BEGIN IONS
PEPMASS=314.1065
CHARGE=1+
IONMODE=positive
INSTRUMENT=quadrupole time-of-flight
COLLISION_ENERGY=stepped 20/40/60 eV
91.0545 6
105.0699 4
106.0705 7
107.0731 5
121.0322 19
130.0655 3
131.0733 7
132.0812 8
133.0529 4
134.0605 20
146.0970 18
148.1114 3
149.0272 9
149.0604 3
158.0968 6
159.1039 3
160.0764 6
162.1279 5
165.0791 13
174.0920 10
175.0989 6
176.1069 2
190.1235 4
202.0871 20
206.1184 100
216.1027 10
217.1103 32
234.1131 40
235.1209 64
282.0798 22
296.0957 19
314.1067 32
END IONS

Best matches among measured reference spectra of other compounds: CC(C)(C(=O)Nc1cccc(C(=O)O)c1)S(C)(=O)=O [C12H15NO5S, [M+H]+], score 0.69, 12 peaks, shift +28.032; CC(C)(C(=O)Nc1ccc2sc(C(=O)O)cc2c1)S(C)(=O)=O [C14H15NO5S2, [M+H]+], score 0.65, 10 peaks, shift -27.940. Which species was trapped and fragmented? [M+H]+. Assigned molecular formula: C14H19NO5S. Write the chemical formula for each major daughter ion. 235.1209 C13H17NO3+; 234.1131 C13H16NO3+; 206.1184 C12H16NO2+. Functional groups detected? ester, amide, sulfone, methoxy, benzene ring. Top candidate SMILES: COC(=O)c1ccc(NC(=O)C(C)(C)S(C)(=O)=O)cc1C. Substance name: methyl 4-(2-methanesulfonyl-2-methylpropanamido)-2-methylbenzoate.
